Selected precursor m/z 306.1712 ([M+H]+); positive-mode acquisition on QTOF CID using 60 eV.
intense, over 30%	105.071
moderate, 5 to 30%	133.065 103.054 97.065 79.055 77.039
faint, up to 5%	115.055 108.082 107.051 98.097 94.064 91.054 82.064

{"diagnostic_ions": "91.054 = benzyl/tropylium; 77.039 = phenyl", "formula": "C17H23NO4", "groups": "amide; alcohol; benzene ring", "smiles": "CN(CC1(O)CCOCC1)C(=O)C1COc2ccccc2C1"}
